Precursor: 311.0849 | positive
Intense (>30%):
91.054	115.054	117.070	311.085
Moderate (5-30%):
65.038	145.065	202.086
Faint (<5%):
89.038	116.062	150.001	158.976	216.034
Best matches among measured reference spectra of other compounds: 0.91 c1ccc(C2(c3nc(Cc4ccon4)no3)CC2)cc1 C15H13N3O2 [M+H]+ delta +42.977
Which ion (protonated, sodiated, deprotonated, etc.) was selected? [M+H]+
Candidate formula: C17H14N2O2S
Which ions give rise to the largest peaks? 117.070 C9H9+, 115.054 C9H7+, 91.054 C7H7+
Enter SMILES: O=C(Nc1cc(-c2ccsc2)no1)C1(c2ccccc2)CC1
Known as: 1-PHENYL-N-[3-(THIOPHEN-3-YL)-1,2-OXAZOL-5-YL]CYCLOPROPANE-1-CARBOXAMIDE
Instrument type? Orbitrap ID-X, MSn scans merged into one pseudo-MS2
CE: stepped or merged NCE 20/30/40/60
